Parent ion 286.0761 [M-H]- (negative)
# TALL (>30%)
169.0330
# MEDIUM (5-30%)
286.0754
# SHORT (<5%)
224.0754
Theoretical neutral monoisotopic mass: 287.0827
Which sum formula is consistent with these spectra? C12H17NO5S
Rings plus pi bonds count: 5
What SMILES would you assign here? S(=O)(=O)(NC(C(=O)O)C(C)O)c1ccccc1CC
Name: (2S,3S)-2-(2-ethylbenzenesulfonamido)-3-hydroxybutanoic acid
MS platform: Bruker timsTOF Pro 2
Energy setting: 20 eV
Collision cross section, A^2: 160.4
